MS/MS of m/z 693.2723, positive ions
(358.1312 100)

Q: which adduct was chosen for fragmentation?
[2M+Na]+
Which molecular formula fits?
C15H21N5O2S
Precursor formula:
C30H42N10NaO4S2+
MS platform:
Bruker timsTOF Pro 2
Collision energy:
20 eV
Collision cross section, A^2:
270.9
